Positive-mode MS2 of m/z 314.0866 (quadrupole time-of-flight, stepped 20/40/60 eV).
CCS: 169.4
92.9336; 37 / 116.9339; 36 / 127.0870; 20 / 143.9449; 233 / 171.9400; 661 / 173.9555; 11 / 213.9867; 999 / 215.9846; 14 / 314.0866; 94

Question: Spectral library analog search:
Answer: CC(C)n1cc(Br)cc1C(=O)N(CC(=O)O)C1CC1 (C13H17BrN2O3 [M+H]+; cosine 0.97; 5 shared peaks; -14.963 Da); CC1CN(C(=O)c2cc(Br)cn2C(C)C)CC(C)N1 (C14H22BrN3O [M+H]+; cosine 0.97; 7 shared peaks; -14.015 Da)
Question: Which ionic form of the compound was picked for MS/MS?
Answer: [M+H]+
Question: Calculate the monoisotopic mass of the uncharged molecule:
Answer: 313.0790
Question: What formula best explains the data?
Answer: C13H20BrN3O
Question: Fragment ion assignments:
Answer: 213.9867 C8H9BrNO+; 171.9400 C5H3BrNO+; 143.9449 C4H3BrN+
Question: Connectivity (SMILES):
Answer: CC1CNCCN1C(=O)c1cc(Br)cn1C(C)C
